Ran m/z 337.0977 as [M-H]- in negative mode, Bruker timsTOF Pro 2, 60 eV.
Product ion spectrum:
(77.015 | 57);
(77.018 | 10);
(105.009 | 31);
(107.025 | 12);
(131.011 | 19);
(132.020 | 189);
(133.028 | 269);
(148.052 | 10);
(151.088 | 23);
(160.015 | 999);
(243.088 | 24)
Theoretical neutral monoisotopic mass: 338.1049. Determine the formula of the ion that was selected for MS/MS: C14H17N4O4S-. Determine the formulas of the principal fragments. 160.015 C7H2N3O2-, 132.020 C6H2N3O-. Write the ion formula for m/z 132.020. C6H2N3O-. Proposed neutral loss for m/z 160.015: C7H15NO2S. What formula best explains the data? C14H18N4O4S. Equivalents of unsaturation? 8. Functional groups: amide, sulfonamide, pyridine, piperidine. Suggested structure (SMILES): Cc1noc2ncc(NC(=O)C3CCCN(S(C)(=O)=O)C3)cc12. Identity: 1-methanesulfonyl-N-{3-methyl-[1,2]oxazolo[5,4-b]pyridin-5-yl}piperidine-3-carboxamide.
